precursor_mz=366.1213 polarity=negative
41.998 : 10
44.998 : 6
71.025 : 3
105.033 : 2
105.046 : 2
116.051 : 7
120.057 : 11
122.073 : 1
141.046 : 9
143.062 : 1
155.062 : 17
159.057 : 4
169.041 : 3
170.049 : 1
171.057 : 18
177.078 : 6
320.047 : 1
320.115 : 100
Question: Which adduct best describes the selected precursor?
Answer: [M+HCOO]-
Question: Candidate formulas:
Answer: C9H17ClFN9O (+0.7 ppm), C17H15N5O2 (+1.6 ppm), C8H21ClFN5O5 (+4.9 ppm); 25 CHNOPSFCl formulas within 5 ppm
Question: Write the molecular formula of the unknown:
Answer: C17H15N5O2
Question: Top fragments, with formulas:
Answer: 320.115 C17H14N5O2-; 171.057 C10H7N2O-; 155.062 C10H7N2-; 120.057 C6H6N3-; 41.998 CNO-
Question: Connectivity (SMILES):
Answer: c1ccc(-c2noc(CNC(=O)c3ccc4[nH]ccc4c3)n2)n1C
Question: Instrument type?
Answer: Orbitrap ID-X
Question: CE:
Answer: stepped or merged NCE 15/20/60
